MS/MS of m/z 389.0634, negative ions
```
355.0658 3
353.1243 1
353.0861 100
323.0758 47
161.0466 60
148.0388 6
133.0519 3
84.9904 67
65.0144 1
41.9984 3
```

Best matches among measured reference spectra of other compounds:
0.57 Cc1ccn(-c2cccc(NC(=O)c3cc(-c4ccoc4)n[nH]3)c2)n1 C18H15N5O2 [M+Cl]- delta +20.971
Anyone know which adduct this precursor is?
[M+Cl]-
Calc. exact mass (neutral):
354.0940
What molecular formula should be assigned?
C15H13F3N4O3
Assigned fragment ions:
353.0861 C15H12F3N4O3-, 161.0466 C7H5N4O-, 84.9904 CF3O-
Candidate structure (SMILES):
Cc1noc2ncnc(NC(CO)c3ccccc3OC(F)(F)F)c12
Which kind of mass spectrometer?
Orbitrap ID-X, MSn scans merged into one pseudo-MS2
Which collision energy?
stepped or merged NCE 15/20/40/60
